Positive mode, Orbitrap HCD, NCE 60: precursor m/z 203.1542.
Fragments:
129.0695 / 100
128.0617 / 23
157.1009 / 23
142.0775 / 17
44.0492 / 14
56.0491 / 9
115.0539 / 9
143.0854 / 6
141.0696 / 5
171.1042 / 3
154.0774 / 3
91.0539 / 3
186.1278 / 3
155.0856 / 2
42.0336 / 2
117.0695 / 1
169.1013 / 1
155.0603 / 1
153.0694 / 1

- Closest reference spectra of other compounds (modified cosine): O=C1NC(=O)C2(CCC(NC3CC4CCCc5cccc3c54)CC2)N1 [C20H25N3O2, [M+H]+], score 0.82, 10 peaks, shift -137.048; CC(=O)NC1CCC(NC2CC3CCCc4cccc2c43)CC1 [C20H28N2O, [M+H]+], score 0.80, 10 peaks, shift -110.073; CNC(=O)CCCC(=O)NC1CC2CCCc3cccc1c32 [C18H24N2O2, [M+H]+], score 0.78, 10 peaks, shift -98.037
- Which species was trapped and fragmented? [M+H]+
- What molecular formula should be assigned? C13H18N2
- How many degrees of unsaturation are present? 6
- Suggested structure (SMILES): NC1c2ccccc2CC12CCNCC2
